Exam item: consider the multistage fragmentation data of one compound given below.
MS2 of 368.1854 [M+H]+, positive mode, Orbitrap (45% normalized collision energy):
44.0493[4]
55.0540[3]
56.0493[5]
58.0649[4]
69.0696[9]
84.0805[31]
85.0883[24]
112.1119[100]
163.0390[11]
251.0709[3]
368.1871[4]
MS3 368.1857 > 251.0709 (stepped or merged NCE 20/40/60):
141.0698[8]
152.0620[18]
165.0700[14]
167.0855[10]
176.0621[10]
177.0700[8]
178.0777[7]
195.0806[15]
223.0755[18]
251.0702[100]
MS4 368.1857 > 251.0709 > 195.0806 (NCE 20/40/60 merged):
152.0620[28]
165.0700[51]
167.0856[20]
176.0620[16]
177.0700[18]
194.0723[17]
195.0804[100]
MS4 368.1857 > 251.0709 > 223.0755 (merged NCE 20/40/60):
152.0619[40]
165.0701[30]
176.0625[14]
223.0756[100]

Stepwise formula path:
C22H26NO4+ -(C6H15NO)-> C16H11O3+ -(C2O2)-> C14H11O+
C22H26NO4+ -(C6H15NO)-> C16H11O3+ -(CO)-> C15H11O2+
{"formula": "C22H25NO4", "class": "Benzene and substituted derivatives / Benzophenones", "smiles": "COC(=O)c1ccccc1C(=O)c1ccc(OCCN2CCCCC2)cc1", "name": "Pitofenone"}
